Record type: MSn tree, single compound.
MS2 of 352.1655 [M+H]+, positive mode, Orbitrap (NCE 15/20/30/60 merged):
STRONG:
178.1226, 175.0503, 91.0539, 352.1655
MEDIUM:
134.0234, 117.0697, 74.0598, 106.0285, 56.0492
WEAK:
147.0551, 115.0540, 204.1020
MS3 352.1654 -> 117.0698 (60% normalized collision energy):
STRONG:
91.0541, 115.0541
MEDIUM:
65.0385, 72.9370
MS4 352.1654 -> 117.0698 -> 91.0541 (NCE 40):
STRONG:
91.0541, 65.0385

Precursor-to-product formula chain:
C20H22N3O3+ -(C11H13N3O3)-> C9H9+ -(C2H2)-> C7H7+
FORMULA	C20H21N3O3
SMILES	Cc1nc2cc(NC(=O)N3CCOC(Cc4ccccc4)C3)ccc2o1
